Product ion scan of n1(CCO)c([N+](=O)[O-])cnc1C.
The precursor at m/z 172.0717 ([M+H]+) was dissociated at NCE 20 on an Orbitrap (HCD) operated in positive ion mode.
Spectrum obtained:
    42.0339:2%
    45.0335:5% [C2H5O+]
    56.0369:2%
    82.0525:3% [C4H6N2+]
    128.0454:100% [C4H6N3O2+]
    172.0718:28% [C6H10N3O3+]
